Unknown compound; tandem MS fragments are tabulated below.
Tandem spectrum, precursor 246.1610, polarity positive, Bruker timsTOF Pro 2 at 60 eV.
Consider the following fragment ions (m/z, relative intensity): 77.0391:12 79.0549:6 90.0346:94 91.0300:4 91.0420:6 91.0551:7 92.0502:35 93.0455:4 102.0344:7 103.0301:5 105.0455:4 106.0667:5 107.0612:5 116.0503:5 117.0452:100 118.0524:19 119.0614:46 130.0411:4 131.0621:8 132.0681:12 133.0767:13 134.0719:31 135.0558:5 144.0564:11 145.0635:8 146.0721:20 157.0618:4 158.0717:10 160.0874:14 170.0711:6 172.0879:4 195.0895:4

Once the [M+H]+ adduct is accounted for, M = 246.1610 - 1.0073 = 245.1537 Da.
Within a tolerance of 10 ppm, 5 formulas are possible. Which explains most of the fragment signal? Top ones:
C11H20FN3O2 -0.9 ppm, 4%
C12H24NO2P -3.0 ppm, 23%
C14H19N3O +3.7 ppm, 98%
C13H24ClNO -3.7 ppm, 17%
C9H19F4N3 +9.0 ppm, 3%
Fragments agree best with C14H19N3O, which has 7 rings plus double bonds and a +3.7 ppm error.
Top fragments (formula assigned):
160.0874 C9H10N3+, loss of C5H10O
146.0721 C8H8N3+, loss of C6H12O
134.0719 C7H8N3+, loss of C7H12O
133.0767 C8H9N2+, loss of C6H11NO
119.0614 C7H7N2+, loss of C7H13NO
117.0452 C7H5N2+, loss of C7H15NO
92.0502 C6H6N+, loss of C8H14N2O
90.0346 C6H4N+, loss of C8H16N2O
77.0391 C6H5+, loss of C8H15N3O
Formula C14H19N3O - structure Cc1ccnc(N2CCCC(C)(O)CC2)c1C#N.
